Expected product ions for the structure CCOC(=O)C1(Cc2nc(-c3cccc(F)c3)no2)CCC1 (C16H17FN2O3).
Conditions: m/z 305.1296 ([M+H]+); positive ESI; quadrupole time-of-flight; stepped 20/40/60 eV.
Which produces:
'71.049' '74' <C4H7O+>
'95.029' '440' <C6H4F+>
'95.049' '210' <C6H7O+>
'135.037' '67' <C7H4FN2+>
'137.051' '72' <C7H6FN2+>
'161.051' '218' <C9H6FN2+>
'163.031' '1000' <C8H4FN2O+>
'188.087' '114'
'189.083' '228' <C11H10FN2+>
'203.098' '95' <C12H12FN2+>
'231.093' '220' <C13H12FN2O+>
'259.088' '264' <C14H12FN2O2+>
CCS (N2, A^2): 168.6
